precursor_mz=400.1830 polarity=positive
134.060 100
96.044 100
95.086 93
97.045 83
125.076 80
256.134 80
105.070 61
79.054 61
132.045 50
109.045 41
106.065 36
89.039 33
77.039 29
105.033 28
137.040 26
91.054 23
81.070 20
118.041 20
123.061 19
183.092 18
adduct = [M+H]+
neutral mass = 399.1758
formula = C22H23F2N3O2
smiles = O=C(Nc1ccncc1)c1ccc(CNC(=O)C2CCCC3(C2)CC3(F)F)cc1
name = 1,1-difluoro-N-({4-[(pyridin-4-yl)carbamoyl]phenyl}methyl)spiro[2.5]octane-5-carboxamide
instrument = Bruker timsTOF Pro 2
collision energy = 60 eV
ccs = 205.7
